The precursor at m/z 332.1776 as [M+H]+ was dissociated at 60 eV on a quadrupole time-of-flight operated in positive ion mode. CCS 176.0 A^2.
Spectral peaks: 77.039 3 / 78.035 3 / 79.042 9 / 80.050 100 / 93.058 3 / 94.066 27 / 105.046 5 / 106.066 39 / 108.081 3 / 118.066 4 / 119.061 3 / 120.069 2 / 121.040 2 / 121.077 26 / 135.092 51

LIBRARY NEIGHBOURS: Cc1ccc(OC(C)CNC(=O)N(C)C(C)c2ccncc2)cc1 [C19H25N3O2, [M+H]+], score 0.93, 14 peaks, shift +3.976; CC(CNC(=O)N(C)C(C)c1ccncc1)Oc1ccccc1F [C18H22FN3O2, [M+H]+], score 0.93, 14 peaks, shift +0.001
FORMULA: C18H22FN3O2
SMILES: CC(C)n1ccc(C(=O)N2CC(c3ccccc3)C(F)(CO)C2)n1
